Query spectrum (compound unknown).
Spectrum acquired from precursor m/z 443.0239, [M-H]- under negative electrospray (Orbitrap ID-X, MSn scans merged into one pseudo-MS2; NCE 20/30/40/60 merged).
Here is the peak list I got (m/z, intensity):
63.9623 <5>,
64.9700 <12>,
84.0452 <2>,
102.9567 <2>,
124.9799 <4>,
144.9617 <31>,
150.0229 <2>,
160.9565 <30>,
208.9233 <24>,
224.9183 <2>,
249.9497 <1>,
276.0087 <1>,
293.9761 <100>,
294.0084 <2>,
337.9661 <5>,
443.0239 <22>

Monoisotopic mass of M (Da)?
444.0313
Determine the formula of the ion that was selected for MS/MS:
C18H17Cl2N2O5S-
State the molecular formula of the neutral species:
C18H18Cl2N2O5S
Ring/double-bond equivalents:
10
Which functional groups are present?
amide; methoxy; sulfonamide; benzene ring; morpholine; aryl chloride
Can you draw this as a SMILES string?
COc1ccc(NC(=O)c2cc(S(=O)(=O)N3CCOCC3)c(Cl)cc2Cl)cc1
